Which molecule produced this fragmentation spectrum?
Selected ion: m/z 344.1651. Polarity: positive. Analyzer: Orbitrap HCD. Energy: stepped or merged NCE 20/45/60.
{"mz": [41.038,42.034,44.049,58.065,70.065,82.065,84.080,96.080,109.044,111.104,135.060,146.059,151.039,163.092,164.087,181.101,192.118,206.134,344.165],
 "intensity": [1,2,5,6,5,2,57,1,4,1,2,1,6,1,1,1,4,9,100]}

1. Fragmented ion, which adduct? [M+H]+
2. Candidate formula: C20H22FNO3
3. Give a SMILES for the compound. CN1CCC(c2ccc(F)cc2)C(COc2ccc3c(c2)OCO3)C1
4. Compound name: N-Methylparoxetine
